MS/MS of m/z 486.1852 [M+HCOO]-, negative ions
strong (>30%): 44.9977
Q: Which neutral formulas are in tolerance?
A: C24H25F2N3O3 (+1.4 ppm), C22H27F4N3S (+1.8 ppm), C23H30ClF2NO3 (-2.8 ppm), C14H31F4N5O2S2 (+3.3 ppm), C22H22F3N7 (-4.3 ppm); 79 CHNOPSFCl formulas within 5 ppm
Q: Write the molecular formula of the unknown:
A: C24H25F2N3O3
Q: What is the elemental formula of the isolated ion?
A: C25H26F2N3O5-
Q: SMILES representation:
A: Cc1cc(-c2noc(CCC(=O)N3CCCC3CC(O)c3ccc(F)cc3)n2)ccc1F
Q: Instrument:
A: Orbitrap ID-X
Q: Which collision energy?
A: NCE 20%
